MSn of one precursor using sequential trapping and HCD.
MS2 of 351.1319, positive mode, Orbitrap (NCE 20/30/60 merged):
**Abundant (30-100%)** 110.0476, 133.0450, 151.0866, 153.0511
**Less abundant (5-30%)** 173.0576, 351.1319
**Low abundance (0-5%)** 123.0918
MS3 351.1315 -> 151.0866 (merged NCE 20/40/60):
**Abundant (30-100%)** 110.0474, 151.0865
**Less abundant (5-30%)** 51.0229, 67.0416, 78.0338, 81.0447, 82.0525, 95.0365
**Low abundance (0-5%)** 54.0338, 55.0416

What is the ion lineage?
C18H18F3N2O2+ -(C10H7F3O)-> C8H11N2O+
Selected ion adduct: [M+H]+
What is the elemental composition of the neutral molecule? C18H17F3N2O2
Proposed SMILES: C1(C)CN(C(=O)C(C)c2ccccc2C(F)(F)F)c2cccnc2O1
